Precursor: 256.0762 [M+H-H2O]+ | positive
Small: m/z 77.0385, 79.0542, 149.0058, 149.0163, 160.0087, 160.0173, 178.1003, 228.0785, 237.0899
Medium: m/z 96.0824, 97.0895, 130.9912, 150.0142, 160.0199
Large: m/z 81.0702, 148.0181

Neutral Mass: 273.0783
Formula: C10H15N3O4S
Fragments: 148.0181 C3H6N3O2S+; 130.9912 C3H3N2O2S+; 81.0702 C6H9+
Smiles: O=S(=O)(NCC1(C(=O)O)CCCC1)c1c[nH]cn1
Instrument: Bruker timsTOF Pro 2
Collision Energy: 20 eV
Ccs: 160.4
